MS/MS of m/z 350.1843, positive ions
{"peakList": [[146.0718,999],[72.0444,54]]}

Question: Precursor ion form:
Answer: [M+Na]+
Question: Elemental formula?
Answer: C19H25N3O2
Question: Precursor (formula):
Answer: C19H25N3NaO2+
Question: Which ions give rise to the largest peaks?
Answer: 146.0718 C8H8N3+, 72.0444 C3H6NO+
Question: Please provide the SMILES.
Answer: COCc1c(C(=O)N2CC(C)CC(C)C2)cnn1-c1ccccc1
Question: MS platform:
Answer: Orbitrap ID-X
Question: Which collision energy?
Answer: NCE 60%
